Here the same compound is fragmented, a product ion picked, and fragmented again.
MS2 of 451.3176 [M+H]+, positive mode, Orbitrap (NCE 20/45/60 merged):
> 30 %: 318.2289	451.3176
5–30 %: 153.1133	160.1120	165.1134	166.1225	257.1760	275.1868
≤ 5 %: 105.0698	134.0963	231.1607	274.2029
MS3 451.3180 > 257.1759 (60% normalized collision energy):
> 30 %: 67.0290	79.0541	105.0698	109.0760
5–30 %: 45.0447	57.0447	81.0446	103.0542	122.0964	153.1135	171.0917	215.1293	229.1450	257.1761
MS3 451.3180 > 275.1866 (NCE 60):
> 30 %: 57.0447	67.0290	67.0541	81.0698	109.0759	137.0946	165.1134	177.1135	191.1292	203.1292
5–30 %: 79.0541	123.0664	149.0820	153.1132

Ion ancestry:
C26H39N6O+ -(C11H18N2O)-> C15H21N4+
C26H39N6O+ -(C11H16N2)-> C15H23N4O+
Molecular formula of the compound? C26H38N6O
SMILES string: c12ccccc1CCN(CCNC(=O)CCC1CCN(c3cc(NCCC)ncn3)CC1)C2
State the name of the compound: 3-{1-[6-(PROPYLAMINO)PYRIMIDIN-4-YL]PIPERIDIN-4-YL}-N-[2-(1,2,3,4-TETRAHYDROISOQUINOLIN-2-YL)ETHYL]PROPANAMIDE
